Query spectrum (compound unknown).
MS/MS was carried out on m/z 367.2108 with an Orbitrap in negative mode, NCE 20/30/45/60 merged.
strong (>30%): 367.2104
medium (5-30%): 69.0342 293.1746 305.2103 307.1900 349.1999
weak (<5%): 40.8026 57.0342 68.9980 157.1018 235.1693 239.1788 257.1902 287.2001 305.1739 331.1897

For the [M-H]- case the neutral comes to 367.2108 + 1.0073 = 368.2181 Da.
19 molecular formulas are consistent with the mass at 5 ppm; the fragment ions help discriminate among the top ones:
C14H33N4O5P -2.1 ppm, 91%
C15H33ClN4O4 -2.6 ppm, 85%
C18H34F2O3S -4.3 ppm, 83%
C21H30F2O3 +4.8 ppm, 66%
C20H32O6 -4.9 ppm, 94%
C20H32O6 is favoured by the fragmentation data (-4.9 ppm; RDBE 5).
Peak-by-peak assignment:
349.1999 C20H29O5-, loss of water (H2O)
307.1900 C18H27O4-, loss of C2H4O2
305.2103 C19H29O3-, loss of CH2O3
305.1739 C18H25O4-, loss of C2H6O2
293.1746 C17H25O4-, loss of C3H6O2 (methyl acetate or propionic acid)
69.0342 C4H5O-, loss of C16H26O5
57.0342 C3H5O-, loss of C17H26O5
ID: C=C1CCC2C(C)(CO)C(O)CCC2(C)C1CC=C(C(=O)O)C(O)CO  FORMULA: C20H32O6
